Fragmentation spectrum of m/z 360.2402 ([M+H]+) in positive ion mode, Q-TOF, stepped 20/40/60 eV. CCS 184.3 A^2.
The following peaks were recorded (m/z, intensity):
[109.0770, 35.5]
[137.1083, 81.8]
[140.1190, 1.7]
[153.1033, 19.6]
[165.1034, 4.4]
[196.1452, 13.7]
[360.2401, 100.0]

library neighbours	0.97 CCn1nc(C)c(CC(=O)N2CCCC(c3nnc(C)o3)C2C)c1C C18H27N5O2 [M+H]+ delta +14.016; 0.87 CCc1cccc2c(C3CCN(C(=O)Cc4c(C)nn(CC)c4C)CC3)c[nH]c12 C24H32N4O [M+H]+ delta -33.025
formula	C19H29N5O2
rdbe	8
smiles	CCc1nnc(C2CCCN(C(=O)Cc3c(C)nn(CC)c3C)C2C)o1
